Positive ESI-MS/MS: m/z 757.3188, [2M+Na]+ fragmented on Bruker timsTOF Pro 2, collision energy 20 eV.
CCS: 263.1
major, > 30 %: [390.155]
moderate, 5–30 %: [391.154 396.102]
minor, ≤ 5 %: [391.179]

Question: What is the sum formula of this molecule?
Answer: C19H21N5O3
Question: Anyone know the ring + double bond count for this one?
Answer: 12
